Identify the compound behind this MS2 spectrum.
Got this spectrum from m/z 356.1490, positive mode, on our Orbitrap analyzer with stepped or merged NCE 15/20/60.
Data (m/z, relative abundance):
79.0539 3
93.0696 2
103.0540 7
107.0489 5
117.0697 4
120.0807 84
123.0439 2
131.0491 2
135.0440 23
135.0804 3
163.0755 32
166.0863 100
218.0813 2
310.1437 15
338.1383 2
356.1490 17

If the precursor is [M+H]+, then M = 356.1490 - 1.0073 = 355.1417 Da.
We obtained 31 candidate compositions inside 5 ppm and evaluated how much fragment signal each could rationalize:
C18H23F2NO2S -0.1 ppm, 100%
C20H21NO5 -0.7 ppm, 100%
C15H22ClN5O3 +1.7 ppm, 95%
C14H22N5O4P +2.2 ppm, 94%
C13H21N7O3S -2.6 ppm, 100%
Candidate C20H21NO5 preferred (-0.7 ppm, RDBE 11); candidates such as C13H21N7O3S achieve the same coverage only with more heteroatom kinds.
Assigned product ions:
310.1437 C19H20NO3+, loss of formic acid (or H2O + CO) (CH2O2)
166.0863 C9H12NO2+, loss of C11H10O3
163.0755 C10H11O2+, loss of C10H11NO3
135.0440 C8H7O2+, loss of C12H15NO3
120.0807 C8H10N+, loss of C12H12O5; phenylalanine immonium
107.0489 C7H7O+, loss of C13H15NO4; hydroxybenzyl
103.0540 C8H7+, loss of C12H15NO5
Cleaved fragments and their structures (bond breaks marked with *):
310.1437 *C(Cc1ccccc1)NC(=O)Cc1ccc2c(c1)OCCCO2
166.0863 *NC(Cc1ccccc1)C(=O)O
163.0755 *Cc1ccc2c(c1)OCCCO2
120.0807 *NC(*)Cc1ccccc1
Formula C20H21NO5 - structure O=C(Cc1ccc2c(c1)OCCCO2)NC(Cc1ccccc1)C(=O)O.
Stereoisomers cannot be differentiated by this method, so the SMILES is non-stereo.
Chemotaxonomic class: Organic acids and derivatives > Carboxylic acids and derivatives
